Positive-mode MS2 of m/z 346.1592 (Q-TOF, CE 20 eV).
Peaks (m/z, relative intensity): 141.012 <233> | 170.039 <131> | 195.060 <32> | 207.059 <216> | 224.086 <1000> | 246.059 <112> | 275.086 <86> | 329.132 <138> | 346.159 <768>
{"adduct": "[M+H]+", "formula": "C18H23N3O2S", "groups": "amide, primary amine, benzene ring, piperidine, thiazole", "smiles": "Cc1cccc(C)c1OC1CCN(C(=O)c2csc(CN)n2)CC1"}
